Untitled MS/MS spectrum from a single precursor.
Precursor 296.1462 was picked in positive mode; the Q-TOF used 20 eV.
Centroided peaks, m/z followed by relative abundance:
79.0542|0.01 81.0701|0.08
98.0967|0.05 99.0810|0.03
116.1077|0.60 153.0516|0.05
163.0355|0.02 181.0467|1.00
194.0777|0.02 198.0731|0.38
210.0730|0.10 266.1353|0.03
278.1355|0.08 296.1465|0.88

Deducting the [M+H]+ adduct from the precursor gives 296.1462 - 1.0073 = 295.1389 Da.
Elemental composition C16H19F2NO2 (+1.8 ppm, RDBE 7), picked from 21 formulas within 10 ppm.
Subformula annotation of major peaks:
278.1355 C16H18F2NO+, loss of water (H2O)
210.0730 C11H10F2NO+, loss of C5H10O
198.0731 C10H10F2NO+, loss of C6H10O
181.0467 C10H7F2O+, loss of C6H13NO
116.1077 C6H14NO+, loss of C10H6F2O
98.0967 C6H12N+, loss of C10H8F2O2
81.0701 C6H9+, loss of C10H11F2NO2
Fragment-to-structure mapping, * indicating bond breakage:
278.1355 *CCCC(*)CCNC(=O)C1CC1c1ccc(F)cc1F
210.0730 *CNC(=O)C1CC1c1ccc(F)cc1F
198.0731 *NC(=O)C1CC1c1ccc(F)cc1F
181.0467 *C(=O)C1CC1c1ccc(F)cc1F
Candidate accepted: O=C(NCCC1CCCO1)C1CC1c1ccc(F)cc1F, C16H19F2NO2.
